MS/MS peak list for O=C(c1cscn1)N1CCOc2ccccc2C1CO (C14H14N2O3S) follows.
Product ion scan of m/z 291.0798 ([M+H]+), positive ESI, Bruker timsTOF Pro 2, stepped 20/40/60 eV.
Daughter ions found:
>30%: 111.002 111.986 155.028. 5-30%: 83.991. <5%: 273.070.
